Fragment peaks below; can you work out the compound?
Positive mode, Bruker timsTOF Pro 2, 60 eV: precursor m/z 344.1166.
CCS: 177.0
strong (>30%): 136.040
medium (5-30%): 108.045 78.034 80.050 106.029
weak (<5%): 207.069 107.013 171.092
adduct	[M+H]+
formula	C18H18ClN3O2
smiles	Cn1cccc(C(=O)N2CCN(C3CC3)c3ccc(Cl)cc32)c1=O
